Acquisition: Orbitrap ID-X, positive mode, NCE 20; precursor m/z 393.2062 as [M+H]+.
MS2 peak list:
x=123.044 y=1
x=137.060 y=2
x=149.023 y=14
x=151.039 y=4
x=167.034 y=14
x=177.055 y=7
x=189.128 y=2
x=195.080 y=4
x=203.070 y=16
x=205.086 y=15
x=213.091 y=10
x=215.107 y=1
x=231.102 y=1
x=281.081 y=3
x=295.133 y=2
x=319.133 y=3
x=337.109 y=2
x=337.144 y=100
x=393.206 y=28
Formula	C25H28O4
Groups	ketone; phenol; benzene ring; prenyl
Smiles	CC(C)=CCc1cc(C2CC(=O)c3ccc(O)c(CC=C(C)C)c3O2)ccc1O
Name	Glabrol
Main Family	Fabaceae
